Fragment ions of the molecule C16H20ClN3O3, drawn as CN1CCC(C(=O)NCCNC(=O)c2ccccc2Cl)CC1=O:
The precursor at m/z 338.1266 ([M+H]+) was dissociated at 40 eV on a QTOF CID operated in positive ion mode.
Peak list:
84.081 / 2 C5H10N+ | 111.000 / 12 C6H4Cl+ | 112.076 / 17 C6H10NO+ | 122.060 / 4 C7H8NO+ | 124.076 / 3 C7H10NO+ | 138.995 / 100 C7H4ClO+ | 139.087 / 3 C7H11N2O+ | 140.071 / 26 C7H10NO2+ | 152.071 / 8 C8H10NO2+ | 181.054 / 2 C9H10ClN2+ | 182.037 / 25 C9H9ClNO+ | 183.113 / 10 C9H15N2O2+
Collision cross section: 171.5
